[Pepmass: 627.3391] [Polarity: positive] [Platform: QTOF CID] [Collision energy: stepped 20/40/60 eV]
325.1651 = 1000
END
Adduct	[2M+Na]+
Neutral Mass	302.1743
Formula	C16H22N4O2
Smiles	CC(C)C1CCCN1C(=O)c1c(C)nc2ccc(OC)nn12
